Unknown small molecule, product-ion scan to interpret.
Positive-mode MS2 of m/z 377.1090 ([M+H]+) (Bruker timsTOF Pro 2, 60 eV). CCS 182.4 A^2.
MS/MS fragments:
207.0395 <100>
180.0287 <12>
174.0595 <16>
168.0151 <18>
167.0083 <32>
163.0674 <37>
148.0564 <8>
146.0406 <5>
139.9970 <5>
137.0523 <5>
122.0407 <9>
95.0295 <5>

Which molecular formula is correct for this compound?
C17H17FN4O3S
What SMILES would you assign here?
n1c(Cn2c(C(C)C)noc2=O)csc1N(C(C)=O)c1ccc(F)cc1
